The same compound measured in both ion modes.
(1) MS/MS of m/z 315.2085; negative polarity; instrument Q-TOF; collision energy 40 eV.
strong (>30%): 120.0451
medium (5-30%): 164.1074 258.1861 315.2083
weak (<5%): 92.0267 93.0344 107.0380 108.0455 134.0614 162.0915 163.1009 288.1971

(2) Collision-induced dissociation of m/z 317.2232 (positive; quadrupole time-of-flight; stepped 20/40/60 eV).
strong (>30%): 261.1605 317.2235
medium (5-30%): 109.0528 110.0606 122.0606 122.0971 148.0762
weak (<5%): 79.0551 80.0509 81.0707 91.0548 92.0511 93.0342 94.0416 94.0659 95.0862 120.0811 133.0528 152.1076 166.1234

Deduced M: 316.2158 from 315.2085 as [M-H]-; 316.2159 from 317.2232 as [M+H]+.
Which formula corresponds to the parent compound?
C19H28N2O2
For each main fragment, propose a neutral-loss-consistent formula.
from the [M-H]- precursor, 258.1861 C17H24NO-; 164.1074 C10H14NO-; 163.1009 C10H13NO-; 162.0915 C10H12NO-; 120.0451 C7H6NO-
Annotated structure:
CC(C)CN(CCCC1(C#N)CCOCC1)c1cccc(O)c1
